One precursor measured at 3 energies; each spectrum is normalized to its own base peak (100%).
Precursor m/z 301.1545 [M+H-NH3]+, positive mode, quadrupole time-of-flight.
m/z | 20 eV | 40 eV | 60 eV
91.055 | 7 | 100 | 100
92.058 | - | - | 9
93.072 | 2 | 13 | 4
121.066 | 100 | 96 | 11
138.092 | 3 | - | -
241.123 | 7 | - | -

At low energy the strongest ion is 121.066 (C8H9O+), but at high energy 91.055 (C7H7+) outgrows it.
Q: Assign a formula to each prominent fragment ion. 121.066 C8H9O+, 93.072 C7H9+, 91.055 C7H7+. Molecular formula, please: C17H23N3O3. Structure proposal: CC1(C)CN(Cc2nnc(C)o2)CC(COc2ccccc2)O1.
